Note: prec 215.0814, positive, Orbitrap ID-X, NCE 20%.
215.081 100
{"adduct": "[M+H]+", "formula": "C12H10N2O2"}
